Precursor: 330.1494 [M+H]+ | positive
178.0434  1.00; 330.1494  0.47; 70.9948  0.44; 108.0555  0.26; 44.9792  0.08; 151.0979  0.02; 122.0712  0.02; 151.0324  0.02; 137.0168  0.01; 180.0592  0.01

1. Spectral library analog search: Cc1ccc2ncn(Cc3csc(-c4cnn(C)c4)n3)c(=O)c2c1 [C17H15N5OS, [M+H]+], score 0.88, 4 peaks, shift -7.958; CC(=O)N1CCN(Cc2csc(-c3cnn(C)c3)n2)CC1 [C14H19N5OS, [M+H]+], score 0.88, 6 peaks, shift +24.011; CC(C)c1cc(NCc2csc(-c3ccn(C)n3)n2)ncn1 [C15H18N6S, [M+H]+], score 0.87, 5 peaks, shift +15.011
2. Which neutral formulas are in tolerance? C15H19N7S (-0.4 ppm), C12H28NO5PS (-1.4 ppm), C14H29ClFNS2 (+2.2 ppm), C10H23N3O9 (-4.0 ppm); 25 CHNOPSFCl formulas within 5 ppm
3. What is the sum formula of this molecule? C15H19N7S
4. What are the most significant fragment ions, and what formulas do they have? 178.0434 C8H8N3S+, 108.0555 C5H6N3+
5. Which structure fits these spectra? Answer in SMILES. Cn1ccc(-c2nc(CN3CCC(c4ncn[nH]4)CC3)cs2)n1
6. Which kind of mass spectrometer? Orbitrap ID-X
7. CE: stepped or merged NCE 20/30/45/60
